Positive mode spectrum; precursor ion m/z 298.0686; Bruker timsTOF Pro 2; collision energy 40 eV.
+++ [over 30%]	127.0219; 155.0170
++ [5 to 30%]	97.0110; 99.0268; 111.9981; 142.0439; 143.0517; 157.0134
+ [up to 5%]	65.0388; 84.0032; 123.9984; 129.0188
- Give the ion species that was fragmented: [M+H]+
- Neutral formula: C12H15N3O2S2
- Report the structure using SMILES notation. CCc1nnc(SCc2ccc(C(=O)OC)s2)n1C
